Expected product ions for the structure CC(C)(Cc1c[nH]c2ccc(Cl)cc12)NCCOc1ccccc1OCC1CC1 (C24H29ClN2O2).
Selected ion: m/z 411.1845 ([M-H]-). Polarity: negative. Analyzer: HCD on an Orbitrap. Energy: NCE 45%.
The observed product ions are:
Intense: 108.0215	247.0998	163.0763 | Moderate: 163.0191	195.0084	204.0580 | Faint: 109.0294	176.0270
